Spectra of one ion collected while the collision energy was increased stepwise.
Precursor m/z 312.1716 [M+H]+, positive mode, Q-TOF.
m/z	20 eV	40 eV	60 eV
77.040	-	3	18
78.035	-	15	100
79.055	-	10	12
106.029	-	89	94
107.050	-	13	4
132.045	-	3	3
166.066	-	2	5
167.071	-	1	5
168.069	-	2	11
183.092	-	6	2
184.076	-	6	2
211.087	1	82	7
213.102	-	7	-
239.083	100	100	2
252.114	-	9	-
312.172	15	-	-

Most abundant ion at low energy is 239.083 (C14H11N2O2+); at high energy it is 78.035 (C5H4N+).
Fragments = 239.083 C14H11N2O2+, 211.087 C13H11N2O+, 168.069 C11H8N2+, 106.029 C6H4NO+, 78.035 C5H4N+, 77.040 C6H5+
Formula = C18H21N3O2
Smiles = Cc1ccc(NC(=O)c2cccnc2)cc1C(=O)N(C)C(C)C
Name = N-{4-methyl-3-[methyl(propan-2-yl)carbamoyl]phenyl}pyridine-3-carboxamide
